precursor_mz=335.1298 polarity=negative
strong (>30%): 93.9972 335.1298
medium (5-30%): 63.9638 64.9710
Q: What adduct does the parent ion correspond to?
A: [M-H]-
Q: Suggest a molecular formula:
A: C14H20N6O2S
Q: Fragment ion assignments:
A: 93.9972 CH4NO2S-; 64.9710 HO2S-; 63.9638 O2S-
Q: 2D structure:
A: CNS(=O)(=O)C1CCN(c2ccc(-n3nc(C)cc3C)nn2)C1
Q: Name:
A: 1-[6-(3,5-dimethyl-1H-pyrazol-1-yl)pyridazin-3-yl]-N-methylpyrrolidine-3-sulfonamide
Q: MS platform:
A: Bruker timsTOF Pro 2
Q: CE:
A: stepped 20/40/60 eV
Q: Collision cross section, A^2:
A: 189.4
